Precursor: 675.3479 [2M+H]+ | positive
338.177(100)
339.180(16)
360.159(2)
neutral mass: 337.1689
formula: C18H24FNO4
instrument: Bruker timsTOF Pro 2
collision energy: 20 eV
ccs: 243.1
